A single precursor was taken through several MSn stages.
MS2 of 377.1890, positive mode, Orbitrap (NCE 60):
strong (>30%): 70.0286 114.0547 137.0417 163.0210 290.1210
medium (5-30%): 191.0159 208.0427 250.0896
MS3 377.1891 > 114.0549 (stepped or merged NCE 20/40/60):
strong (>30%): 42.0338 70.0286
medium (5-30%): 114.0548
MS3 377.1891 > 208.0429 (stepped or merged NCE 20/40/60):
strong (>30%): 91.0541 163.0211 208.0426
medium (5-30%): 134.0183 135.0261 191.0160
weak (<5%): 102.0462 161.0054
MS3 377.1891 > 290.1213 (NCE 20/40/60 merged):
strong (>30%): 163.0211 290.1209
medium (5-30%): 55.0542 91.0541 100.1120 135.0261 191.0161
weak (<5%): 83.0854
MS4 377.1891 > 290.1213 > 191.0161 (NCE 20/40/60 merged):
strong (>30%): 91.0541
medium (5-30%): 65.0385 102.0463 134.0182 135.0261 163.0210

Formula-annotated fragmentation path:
C20H29N2O3S+ -(C15H21NOS)-> C5H8NO2+
C20H29N2O3S+ -(C10H19NO)-> C10H10NO2S+
C20H29N2O3S+ -(C4H9NO)-> C16H20NO2S+ -(C6H13N)-> C10H7O2S+
Q: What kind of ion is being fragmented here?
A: [M+H]+
Q: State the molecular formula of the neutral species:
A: C20H28N2O3S
Q: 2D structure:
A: O=C(NC1CCCCC1)C1CCc2sc(C(=O)N3CCOCC3)cc2C1
Q: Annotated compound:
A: N-CYCLOHEXYL-2-(MORPHOLINE-4-CARBONYL)-4,5,6,7-TETRAHYDRO-1-BENZOTHIOPHENE-5-CARBOXAMIDE
